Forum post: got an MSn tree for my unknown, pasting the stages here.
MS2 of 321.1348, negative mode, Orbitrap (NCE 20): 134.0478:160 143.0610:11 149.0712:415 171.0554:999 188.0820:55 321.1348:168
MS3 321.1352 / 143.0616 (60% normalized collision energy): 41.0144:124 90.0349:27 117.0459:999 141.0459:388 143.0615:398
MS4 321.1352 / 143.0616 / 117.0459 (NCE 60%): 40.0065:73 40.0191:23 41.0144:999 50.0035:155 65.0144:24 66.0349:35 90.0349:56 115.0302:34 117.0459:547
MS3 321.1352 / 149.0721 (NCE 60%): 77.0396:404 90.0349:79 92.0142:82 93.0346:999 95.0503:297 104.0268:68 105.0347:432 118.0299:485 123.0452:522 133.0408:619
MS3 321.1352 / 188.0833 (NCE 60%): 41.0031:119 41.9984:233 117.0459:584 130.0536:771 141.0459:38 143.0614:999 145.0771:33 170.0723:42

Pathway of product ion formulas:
C18H17N4O2-, minus C9H10N2O2 gives C9H7N2-, minus C2H2 gives C7H5N2-
C18H17N4O2-, minus C10H8N2O gives C8H9N2O-
C18H17N4O2-, minus C8H7NO gives C10H10N3O-
Question: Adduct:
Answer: [M-H]-
Question: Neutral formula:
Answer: C18H18N4O2
Question: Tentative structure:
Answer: COc1ccc(C=NNC(=O)CCc2nc3ccccc3[nH]2)cc1
